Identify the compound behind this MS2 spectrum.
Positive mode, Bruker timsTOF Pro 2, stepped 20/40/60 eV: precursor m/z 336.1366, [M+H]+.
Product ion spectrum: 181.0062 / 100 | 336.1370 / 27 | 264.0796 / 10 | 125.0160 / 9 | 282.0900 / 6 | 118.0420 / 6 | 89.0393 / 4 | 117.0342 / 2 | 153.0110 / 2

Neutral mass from [M+H]+: 336.1366 - 1.0073 = 335.1293 Da.
Elemental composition C18H22ClNO3 (+1.5 ppm, RDBE 8), picked from 58 formulas within 10 ppm.
Interpretation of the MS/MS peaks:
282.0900 C14H17ClNO3+, loss of C4H6
264.0796 C14H15ClNO2+, loss of C4H8O
181.0062 C9H6ClO2+, loss of C9H17NO
125.0160 C7H6Cl+, loss of C11H17NO3; chlorobenzyl
89.0393 C7H5+, loss of C11H18ClNO3
Annotation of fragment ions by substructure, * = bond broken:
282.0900 *OC1CCN(C(=O)c2cc(Cl)cc3c2OCC3)CC1
264.0796 *C1CCN(C(=O)c2cc(Cl)cc3c2OCC3)CC1
181.0062 *C(=O)c1cc(Cl)cc2c1OCC2
The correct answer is 1-(5-chloro-2,3-dihydro-1-benzofuran-7-carbonyl)-4-cyclobutoxypiperidine, C18H22ClNO3, SMILES c1(Cl)cc2c(c(C(=O)N3CCC(OC4CCC4)CC3)c1)OCC2.
